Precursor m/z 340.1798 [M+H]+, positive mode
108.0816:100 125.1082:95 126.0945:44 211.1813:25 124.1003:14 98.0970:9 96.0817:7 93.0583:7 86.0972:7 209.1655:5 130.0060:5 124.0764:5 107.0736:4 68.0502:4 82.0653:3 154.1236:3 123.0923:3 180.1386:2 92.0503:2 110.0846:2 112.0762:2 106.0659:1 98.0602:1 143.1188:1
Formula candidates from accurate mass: C15H22F5N3 (-2.6 ppm), C17H26ClN3O2 (+3.4 ppm), C13H30N3O3PS (-6.0 ppm); 32 CHNOPSFCl formulas within 10 ppm. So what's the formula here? C17H26ClN3O2. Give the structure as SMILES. CCC(C)(COc1ncccc1Cl)NC(=O)C1CCN(C)CC1. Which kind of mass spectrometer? Bruker timsTOF Pro 2. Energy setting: 40 eV. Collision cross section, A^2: 180.6.
